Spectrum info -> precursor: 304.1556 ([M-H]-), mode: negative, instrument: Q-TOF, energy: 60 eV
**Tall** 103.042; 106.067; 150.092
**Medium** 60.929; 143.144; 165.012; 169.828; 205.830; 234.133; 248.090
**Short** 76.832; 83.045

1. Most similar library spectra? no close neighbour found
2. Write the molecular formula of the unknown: C17H23NO4
3. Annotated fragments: 106.067 C7H8N-
4. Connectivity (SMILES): CCOCc1cccc(NC(=O)C2CCC(C(=O)O)CC2)c1
5. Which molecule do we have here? (1r,4r)-4-{[3-(ethoxymethyl)phenyl]carbamoyl}cyclohexane-1-carboxylic acid
